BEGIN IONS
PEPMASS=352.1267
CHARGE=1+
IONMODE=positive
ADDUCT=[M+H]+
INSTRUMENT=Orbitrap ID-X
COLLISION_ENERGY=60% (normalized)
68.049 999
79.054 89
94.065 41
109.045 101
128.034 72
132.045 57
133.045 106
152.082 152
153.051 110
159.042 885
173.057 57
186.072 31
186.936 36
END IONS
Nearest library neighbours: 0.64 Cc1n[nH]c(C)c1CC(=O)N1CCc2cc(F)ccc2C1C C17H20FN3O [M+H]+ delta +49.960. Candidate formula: C17H16F3N3O2. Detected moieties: amide; secondary amine; benzene ring; pyrrolidine; trifluoromethyl. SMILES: O=C(NCc1cccc(C(F)(F)F)c1)c1ncoc1C1C2CNC1C2.
